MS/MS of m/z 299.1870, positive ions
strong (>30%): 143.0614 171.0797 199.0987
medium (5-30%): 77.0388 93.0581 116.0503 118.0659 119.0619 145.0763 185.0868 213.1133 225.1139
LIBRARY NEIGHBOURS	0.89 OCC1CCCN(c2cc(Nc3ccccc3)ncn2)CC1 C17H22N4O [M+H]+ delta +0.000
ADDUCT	[M+H]+
NEUTRAL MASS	298.1794
FORMULA	C17H22N4O
PRECURSOR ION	C17H23N4O+
FRAGMENTS	225.1139 C13H13N4+; 213.1133 C12H13N4+; 199.0987 C11H11N4+; 145.0763 C9H9N2+; 143.0614 C9H7N2+; 119.0619 C7H7N2+; 93.0581 C6H7N+; 77.0388 C6H5+
SMILES	c1(Nc2cc(N3CCCC(CCO)C3)ncn2)ccccc1
INSTRUMENT	Bruker timsTOF Pro 2
COLLISION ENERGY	60 eV
CCS	175.7
